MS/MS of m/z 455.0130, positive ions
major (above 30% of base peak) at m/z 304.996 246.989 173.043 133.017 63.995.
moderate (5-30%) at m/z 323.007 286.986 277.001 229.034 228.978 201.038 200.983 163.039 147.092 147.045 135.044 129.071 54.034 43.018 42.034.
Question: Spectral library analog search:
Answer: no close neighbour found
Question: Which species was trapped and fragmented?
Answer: [M+H]+
Question: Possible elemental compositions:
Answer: C18H15ClN2O6S2 (-0.6 ppm), C14H14O15S (+0.8 ppm), C12H20Cl2F4O5S2 (-1.8 ppm), C19H8ClF5N4S (-4.7 ppm); 210 CHNOPSFCl formulas within 5 ppm
Question: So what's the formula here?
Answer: C18H15ClN2O6S2
Question: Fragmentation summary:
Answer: 246.989 C12H7O2S2+, 133.017 C4H6ClN2O+, 54.034 C3H4N+
Question: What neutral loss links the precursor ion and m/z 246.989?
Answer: C6H9ClN2O4
Question: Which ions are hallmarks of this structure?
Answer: 135.044 = methylenedioxybenzyl or methoxybenzoyl
Question: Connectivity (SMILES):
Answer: Cc1cc2c(cc1CC(=O)c1sccc1S(=O)(=O)Nc1onc(C)c1Cl)OCO2
Question: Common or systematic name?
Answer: Sitaxsentan
Question: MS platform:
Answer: Orbitrap ID-X, MSn scans merged into one pseudo-MS2
Question: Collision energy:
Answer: stepped or merged NCE 15/20/40/60
